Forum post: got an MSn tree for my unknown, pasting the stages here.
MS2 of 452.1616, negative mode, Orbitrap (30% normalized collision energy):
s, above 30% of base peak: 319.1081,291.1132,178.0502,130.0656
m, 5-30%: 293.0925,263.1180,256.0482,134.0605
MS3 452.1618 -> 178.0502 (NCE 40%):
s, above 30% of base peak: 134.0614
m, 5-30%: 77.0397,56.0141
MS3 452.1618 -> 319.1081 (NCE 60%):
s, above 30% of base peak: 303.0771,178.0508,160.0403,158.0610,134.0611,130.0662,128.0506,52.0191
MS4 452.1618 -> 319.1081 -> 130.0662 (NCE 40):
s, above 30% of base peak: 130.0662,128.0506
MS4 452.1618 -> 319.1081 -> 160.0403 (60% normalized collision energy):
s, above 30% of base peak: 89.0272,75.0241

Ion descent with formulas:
C27H22N3O4- -(C8H7NO)-> C19H15N2O3- -(C10H7NO3)-> C9H8N-
C27H22N3O4- -(C8H7NO)-> C19H15N2O3- -(C10H9NO)-> C9H6NO2-
Adduct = [M-H]-
Formula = C27H23N3O4
Smiles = Cc1ccccc1NC(=O)C1CCc2ccccc2N1C(=O)c1ccc2c(c1)C(=O)N(C)C2=O
